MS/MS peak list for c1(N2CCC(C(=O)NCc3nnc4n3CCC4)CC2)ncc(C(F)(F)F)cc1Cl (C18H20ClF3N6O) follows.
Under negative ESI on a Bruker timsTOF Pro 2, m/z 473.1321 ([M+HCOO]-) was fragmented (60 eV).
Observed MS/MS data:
msms <- data.frame(MZ = c(159.018, 174.987, 174.991, 194.995, 263.058),
  intensity = c(19, 10, 4, 100, 2))
CCS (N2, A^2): 213.6
